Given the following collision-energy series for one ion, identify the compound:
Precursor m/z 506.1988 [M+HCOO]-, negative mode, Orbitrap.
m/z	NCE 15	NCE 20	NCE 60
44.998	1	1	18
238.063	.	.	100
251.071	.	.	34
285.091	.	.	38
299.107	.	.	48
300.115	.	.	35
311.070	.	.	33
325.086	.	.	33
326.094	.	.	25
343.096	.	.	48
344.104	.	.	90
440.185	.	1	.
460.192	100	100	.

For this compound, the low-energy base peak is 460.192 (C28H27FNO4-) and the high-energy base peak is 238.063 (C15H10O3-).
{"formula": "C28H28FNO4", "smiles": "CC1=C(c2cccc(O)c2)C(c2ccc(OCCN3CC(CF)C3)cc2)Oc2ccc(O)cc21"}
